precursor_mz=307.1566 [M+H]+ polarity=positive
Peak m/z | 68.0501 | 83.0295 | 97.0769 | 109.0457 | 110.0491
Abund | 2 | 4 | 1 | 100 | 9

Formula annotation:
C15H19FN4O2
Substructure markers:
109.0457 = fluorobenzyl
Translate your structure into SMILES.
Cn1cc(CN(CCCC(=O)O)Cc2ccc(F)cc2)nn1
Instrument:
Bruker timsTOF Pro 2
CE:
40 eV
CCS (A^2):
168.1
